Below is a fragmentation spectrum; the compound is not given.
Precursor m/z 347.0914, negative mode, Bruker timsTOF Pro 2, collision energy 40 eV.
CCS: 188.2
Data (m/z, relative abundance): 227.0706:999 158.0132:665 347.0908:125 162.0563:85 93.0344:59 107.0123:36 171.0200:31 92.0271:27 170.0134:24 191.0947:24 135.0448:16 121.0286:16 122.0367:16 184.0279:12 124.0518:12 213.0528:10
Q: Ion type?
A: [M-H]-
Q: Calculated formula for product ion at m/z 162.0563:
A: C9H8NO2-
Q: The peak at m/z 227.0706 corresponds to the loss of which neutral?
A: C7H4O2
Q: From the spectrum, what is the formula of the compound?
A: C16H17ClN4O3
Q: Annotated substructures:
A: amide, phenol, methoxy, aniline nitrogen, benzene ring, piperazine, pyrimidine
Q: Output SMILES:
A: COc1ncc(Cl)c(N2CCN(C(=O)c3ccc(O)cc3)CC2)n1
